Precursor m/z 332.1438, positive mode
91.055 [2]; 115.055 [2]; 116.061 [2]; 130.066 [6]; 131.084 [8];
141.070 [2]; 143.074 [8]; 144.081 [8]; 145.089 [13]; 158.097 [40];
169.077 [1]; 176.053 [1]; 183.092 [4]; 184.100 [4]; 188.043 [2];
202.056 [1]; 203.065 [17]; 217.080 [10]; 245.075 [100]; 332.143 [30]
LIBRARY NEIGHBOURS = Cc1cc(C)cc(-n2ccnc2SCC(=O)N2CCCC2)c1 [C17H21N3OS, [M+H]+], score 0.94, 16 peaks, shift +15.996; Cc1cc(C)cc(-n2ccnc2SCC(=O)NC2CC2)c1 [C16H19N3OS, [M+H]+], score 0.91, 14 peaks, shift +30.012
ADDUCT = [M+H]+
FORMULA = C17H21N3O2S
FRAGMENTS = 245.075 C13H13N2OS+; 217.080 C12H13N2S+; 203.065 C11H11N2S+
NEUTRAL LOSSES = C4H9NO (morpholine) to 245.075
NAME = 2-{[1-(3,5-dimethylphenyl)-1H-imidazol-2-yl]sulfanyl}-1-(morpholin-4-yl)ethan-1-one
SMILES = Cc1cc(C)cc(-n2ccnc2SCC(=O)N2CCOCC2)c1
INSTRUMENT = Bruker timsTOF Pro 2
COLLISION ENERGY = stepped 20/40/60 eV
CCS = 182.4
